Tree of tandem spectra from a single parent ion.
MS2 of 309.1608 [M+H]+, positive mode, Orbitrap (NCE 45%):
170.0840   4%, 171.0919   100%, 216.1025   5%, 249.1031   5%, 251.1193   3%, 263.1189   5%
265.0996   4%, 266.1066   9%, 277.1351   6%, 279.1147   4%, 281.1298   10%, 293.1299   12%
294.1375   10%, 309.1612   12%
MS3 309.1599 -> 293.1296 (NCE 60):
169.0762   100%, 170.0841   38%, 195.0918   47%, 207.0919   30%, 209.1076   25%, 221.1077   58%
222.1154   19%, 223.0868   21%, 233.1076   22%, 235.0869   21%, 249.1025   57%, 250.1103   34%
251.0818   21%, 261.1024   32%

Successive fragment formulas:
C19H21N2O2+ -(CH4)-> C18H17N2O2+
formula: C19H20N2O2
class: Benzenoids > Benzene and substituted derivatives > Methoxybenzenes
name: Gts-21
smiles: c1ccncc1C1=NCCCC1=Cc1ccc(OC)cc1OC
